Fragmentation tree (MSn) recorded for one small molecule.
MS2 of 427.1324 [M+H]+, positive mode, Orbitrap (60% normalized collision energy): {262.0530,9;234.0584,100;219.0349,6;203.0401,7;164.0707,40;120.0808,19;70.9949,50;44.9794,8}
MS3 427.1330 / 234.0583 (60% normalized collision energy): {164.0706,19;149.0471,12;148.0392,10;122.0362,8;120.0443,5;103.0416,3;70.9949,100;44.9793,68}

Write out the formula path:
C22H23N2O5S+, minus C10H11NO3 gives C12H12NO2S+
{"formula": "C22H22N2O5S", "smiles": "COc1ccc(-c2nc(CC(=O)NC(Cc3ccccc3)C(=O)O)cs2)cc1OC"}
